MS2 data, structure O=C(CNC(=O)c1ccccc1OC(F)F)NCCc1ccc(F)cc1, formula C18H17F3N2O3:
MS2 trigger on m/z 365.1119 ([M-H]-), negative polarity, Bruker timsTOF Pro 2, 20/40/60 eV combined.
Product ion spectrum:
(93.0348,137)
(118.0301,47)
(136.0403,68)
(150.0559,57)
(175.0519,49)
(195.0943,56)
(258.0945,142)
(315.1156,999)
